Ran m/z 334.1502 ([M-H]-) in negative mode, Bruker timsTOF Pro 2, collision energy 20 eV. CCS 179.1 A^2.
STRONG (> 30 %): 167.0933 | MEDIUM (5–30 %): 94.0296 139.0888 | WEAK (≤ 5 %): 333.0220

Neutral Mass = 335.1569
Candidate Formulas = C13H20F3N5O2 (+1.7 ppm), C10H21F4N5O3 (-1.7 ppm), C15H26FNO4S (+2.4 ppm), C11H25F3N3O3P (-3.2 ppm); 34 CHNOPSFCl formulas within 10 ppm
Formula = C13H20F3N5O2
Precursor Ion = C13H19F3N5O2-
Fragments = 167.0933 C7H11N4O-; 94.0296 C5H4NO-
Name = N,N-dimethyl-2-(3-{[(1,1,1-trifluoro-2-methylbutan-2-yl)carbamoyl]amino}-1H-pyrazol-1-yl)acetamide
Smiles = CCC(C)(NC(=O)Nc1ccn(CC(=O)N(C)C)n1)C(F)(F)F
